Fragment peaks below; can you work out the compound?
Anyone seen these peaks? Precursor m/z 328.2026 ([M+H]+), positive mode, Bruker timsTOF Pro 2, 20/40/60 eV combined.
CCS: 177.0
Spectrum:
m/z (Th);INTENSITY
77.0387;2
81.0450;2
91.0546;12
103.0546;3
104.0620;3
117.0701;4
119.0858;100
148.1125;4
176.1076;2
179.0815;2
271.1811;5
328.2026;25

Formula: C19H25N3O2
What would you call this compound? (2R,3R)-N-[(2,3-dimethylphenyl)methyl]-N-methyl-2-(1H-pyrazol-4-yl)oxane-3-carboxamide
Output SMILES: Cc1cccc(CN(C)C(=O)C2CCCOC2c2cn[nH]c2)c1C
